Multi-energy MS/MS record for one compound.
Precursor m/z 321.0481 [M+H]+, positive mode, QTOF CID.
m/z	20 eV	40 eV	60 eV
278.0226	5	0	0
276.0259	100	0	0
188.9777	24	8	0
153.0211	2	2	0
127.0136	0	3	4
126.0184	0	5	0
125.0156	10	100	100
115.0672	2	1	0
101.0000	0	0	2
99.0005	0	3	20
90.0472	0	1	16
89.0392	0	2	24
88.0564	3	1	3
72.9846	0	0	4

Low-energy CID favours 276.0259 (C11H12ClFNO2S+), whereas high-energy CID favours 125.0156 (C7H6Cl+).
What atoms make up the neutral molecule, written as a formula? C12H14ClFN2O3S
Output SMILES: Cc1c(Cl)cccc1S(=O)(=O)N1CC(F)CC1C(N)=O
Which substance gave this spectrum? (2S,4R)-1-(3-chloro-2-methylbenzenesulfonyl)-4-fluoropyrrolidine-2-carboxamide
